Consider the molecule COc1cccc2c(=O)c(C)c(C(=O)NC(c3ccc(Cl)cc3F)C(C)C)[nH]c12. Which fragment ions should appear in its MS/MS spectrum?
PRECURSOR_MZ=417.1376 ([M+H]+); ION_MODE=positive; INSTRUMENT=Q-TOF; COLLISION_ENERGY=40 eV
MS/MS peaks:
mz 143.006 abund 1000 [C7H5ClF+]
mz 157.022 abund 68
mz 160.076 abund 27 [C10H10NO+]
mz 185.053 abund 31 [C10H11ClF+]
mz 188.071 abund 464
mz 206.082 abund 25
mz 233.093 abund 46 [C12H13N2O3+]
